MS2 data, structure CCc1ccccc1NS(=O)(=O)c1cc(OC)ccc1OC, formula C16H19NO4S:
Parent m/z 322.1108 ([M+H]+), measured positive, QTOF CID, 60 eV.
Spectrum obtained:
High: 106.066 [C7H8N+]
Mid: 121.089 [C8H11N+] 77.040 [C6H5+]
Low: 92.027 [C6H4O+] 79.055 [C6H7+]
